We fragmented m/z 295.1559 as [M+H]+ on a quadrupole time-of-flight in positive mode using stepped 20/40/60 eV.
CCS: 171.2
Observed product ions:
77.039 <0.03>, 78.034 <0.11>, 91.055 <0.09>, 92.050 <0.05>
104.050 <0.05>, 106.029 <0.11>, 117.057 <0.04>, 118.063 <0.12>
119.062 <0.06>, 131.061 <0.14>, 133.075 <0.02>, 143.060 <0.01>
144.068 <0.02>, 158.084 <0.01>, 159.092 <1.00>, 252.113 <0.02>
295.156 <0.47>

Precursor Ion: C17H19N4O+
Diagnostic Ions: 77.039 = phenyl
Formula: C17H18N4O
Rdbe: 11
Groups: amide, benzene ring, pyridine, imidazole
Smiles: CCn1c(CN(C)C(=O)c2cccnc2)nc2ccccc21
